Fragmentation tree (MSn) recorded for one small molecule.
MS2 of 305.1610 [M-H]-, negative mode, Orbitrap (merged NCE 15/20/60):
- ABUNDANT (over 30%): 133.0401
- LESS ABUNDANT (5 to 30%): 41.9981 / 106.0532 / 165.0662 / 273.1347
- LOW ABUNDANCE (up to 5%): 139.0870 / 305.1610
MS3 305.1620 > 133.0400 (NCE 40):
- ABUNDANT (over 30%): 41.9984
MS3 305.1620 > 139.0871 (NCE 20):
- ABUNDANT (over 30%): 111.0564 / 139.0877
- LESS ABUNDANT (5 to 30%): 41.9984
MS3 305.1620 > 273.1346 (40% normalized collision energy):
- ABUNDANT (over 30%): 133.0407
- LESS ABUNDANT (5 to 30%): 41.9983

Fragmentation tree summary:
C15H21N4O3- -(C8H16N2O2)-> C7H5N2O-
C15H21N4O3- -(C8H10N2O2)-> C7H11N2O-
C15H21N4O3- -(CH4O)-> C14H17N4O2-
From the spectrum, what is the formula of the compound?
C15H22N4O3
Compound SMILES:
CNC1(CNC(=O)Nc2cccc(NC(=O)OC)c2)CCC1
